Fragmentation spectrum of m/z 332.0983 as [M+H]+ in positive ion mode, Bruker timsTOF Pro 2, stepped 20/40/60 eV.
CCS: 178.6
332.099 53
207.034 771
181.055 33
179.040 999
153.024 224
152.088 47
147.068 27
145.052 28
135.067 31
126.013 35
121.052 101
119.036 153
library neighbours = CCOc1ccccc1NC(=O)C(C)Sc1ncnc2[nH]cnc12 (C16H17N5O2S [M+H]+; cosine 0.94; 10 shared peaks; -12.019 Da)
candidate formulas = C15H14FN5OS (+2.2 ppm), C17H15ClFN3O (+6.8 ppm), C13H18ClN3O5 (-7.5 ppm), C9H14ClF4N7 (-7.6 ppm); 63 CHNOPSFCl formulas within 10 ppm
formula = C15H14FN5OS
fragments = 207.034 C8H7N4OS+; 152.088 C9H11FN+
smiles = O=C(Nc1ccc(C)cc1F)C(C)Sc1ncnc2[nH]cnc12
